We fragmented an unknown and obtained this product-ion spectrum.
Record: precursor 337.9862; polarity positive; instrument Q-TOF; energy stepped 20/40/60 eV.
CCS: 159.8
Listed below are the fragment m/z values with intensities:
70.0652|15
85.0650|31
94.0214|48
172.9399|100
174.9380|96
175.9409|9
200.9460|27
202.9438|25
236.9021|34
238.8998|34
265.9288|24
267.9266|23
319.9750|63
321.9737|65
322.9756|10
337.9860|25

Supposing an [M+H]+ ion, M works out to 337.9862 - 1.0073 = 336.9789 Da.
Allowing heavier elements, C11H13BrFNO3S fits at +1.7 ppm (RDBE 5).
The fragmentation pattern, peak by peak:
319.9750 C11H12BrFNO2S+, loss of water (H2O)
236.9021 C6H3BrFO2S+, loss of C5H11NO
172.9399 C6H3BrF+, loss of C5H11NO3S
94.0214 C6H3F+, loss of C5H11BrNO3S
85.0650 C5H9O+, loss of C6H5BrFNO2S
This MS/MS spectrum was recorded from O=S(=O)(c1ccc(F)c(Br)c1)N1CCCC1CO, which has the formula C11H13BrFNO3S.
